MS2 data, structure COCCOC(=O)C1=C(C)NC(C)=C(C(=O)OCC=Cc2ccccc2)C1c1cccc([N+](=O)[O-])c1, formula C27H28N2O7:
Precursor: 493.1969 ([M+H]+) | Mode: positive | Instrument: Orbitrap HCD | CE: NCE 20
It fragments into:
117.0699: 100 C9H9+,
119.0856: 16 C9H11+,
135.0804: 4 C9H11O+,
375.1205: 4
